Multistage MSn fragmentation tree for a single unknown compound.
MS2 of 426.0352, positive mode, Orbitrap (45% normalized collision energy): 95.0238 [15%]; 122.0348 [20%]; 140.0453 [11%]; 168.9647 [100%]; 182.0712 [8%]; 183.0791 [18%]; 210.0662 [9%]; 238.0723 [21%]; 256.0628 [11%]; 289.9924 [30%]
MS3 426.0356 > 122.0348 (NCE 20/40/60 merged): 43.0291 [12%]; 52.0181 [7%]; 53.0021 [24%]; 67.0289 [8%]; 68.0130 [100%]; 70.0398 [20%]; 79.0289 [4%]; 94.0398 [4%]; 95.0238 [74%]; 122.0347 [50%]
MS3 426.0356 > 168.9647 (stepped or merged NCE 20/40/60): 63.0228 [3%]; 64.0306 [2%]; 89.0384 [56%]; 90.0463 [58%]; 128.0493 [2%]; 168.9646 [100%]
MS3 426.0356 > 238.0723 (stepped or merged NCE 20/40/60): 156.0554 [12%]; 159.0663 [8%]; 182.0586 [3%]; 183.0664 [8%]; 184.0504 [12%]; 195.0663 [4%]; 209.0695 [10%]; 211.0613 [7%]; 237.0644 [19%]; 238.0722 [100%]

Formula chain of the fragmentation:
C19H14BrFN5O+ -(C12H8FN5O)-> C7H6Br+
C19H14BrFN5O+ -(C7H6BrF)-> C12H8N5O+
Adduct: [M+H]+
Formula: C19H13BrFN5O
Smiles: Fc1ccccc1-c1noc(-c2cncnc2NCc2ccccc2Br)n1
